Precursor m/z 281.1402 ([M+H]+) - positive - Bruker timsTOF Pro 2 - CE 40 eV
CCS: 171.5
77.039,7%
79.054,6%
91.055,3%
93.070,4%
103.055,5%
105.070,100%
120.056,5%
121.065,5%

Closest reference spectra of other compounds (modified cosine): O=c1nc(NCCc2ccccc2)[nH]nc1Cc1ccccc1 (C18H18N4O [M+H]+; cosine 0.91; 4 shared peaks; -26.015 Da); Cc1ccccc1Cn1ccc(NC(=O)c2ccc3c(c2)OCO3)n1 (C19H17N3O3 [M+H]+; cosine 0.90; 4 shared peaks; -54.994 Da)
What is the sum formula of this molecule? C16H16N4O
Precursor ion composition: C16H17N4O+
Suggested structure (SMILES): Cc1ccc(CNC(=O)Cn2nnc3ccccc32)cc1
